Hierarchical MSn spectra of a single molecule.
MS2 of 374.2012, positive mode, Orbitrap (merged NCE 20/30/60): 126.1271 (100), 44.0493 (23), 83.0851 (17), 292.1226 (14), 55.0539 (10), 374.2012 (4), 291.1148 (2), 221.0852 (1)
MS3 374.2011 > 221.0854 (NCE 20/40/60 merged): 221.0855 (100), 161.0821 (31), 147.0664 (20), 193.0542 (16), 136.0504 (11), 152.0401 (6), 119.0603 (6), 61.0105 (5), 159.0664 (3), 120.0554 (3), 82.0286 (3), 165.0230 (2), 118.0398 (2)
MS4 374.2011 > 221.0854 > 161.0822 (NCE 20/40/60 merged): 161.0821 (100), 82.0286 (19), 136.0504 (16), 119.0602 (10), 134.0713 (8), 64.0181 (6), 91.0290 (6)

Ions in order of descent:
C19H28N5OS+ -(C9H15NO)-> C10H13N4S+ -(C2H4S)-> C8H9N4+
Which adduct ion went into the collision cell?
[M+H]+
Best-fit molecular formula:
C19H27N5OS
Top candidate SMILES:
C1CSCCN1c1ccc(-c2noc(CN(C)C3CCCCC3)n2)cn1
